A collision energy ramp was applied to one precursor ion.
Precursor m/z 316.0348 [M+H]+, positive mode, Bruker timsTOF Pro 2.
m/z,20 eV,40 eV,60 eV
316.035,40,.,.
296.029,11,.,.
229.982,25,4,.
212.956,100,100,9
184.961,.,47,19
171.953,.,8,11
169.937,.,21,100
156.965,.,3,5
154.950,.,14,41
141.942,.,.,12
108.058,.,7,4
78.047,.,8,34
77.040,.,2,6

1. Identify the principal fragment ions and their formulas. 296.029 C13H15BrNO2+, 229.982 C8H9BrNO2+, 212.956 C8H6BrO2+
2. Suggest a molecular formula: C13H15BrFNO2
3. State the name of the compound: 2-bromo-N-[(1R,2S)-2-fluorocyclopentyl]-5-methoxybenzamide
4. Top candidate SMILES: COc1ccc(Br)c(C(=O)NC2CCCC2F)c1
